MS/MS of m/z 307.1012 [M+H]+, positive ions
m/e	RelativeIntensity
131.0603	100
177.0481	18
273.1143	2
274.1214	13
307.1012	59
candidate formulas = C17H14N4S (0.0 ppm), C11H13F3N4O3 (-0.2 ppm), C10H20F2O6S (-3.1 ppm), C7H20FN4O4PS (+4.0 ppm); 25 CHNOPSFCl formulas within 5 ppm
formula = C17H14N4S
smiles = c12ccccc1nc(C)nc2SCc1nc2ccccc2[nH]1
instrument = Orbitrap ID-X
collision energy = 20% (normalized)
